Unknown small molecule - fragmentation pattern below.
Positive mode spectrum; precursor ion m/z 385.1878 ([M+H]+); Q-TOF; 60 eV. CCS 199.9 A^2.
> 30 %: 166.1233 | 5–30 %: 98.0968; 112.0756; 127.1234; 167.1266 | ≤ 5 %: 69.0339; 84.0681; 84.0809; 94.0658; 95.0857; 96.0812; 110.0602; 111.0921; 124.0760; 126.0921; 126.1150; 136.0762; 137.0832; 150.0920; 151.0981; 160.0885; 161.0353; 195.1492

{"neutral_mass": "384.1798", "precursor_ion": "C20H25N4O4+", "fragments": "166.1233 C10H16NO+; 150.0920 C9H12NO+; 136.0762 C8H10NO+; 127.1234 C7H15N2+; 112.0756 C6H10NO+; 98.0968 C6H12N+; 96.0812 C6H10N+", "formula": "C20H24N4O4", "rdbe": "11", "groups": "amide; tertiary amine; benzene ring; piperazine", "smiles": "CC1(C)CN(C(=O)C2CC2)CCN1Cc1nc(-c2ccc3c(c2)OCO3)no1"}
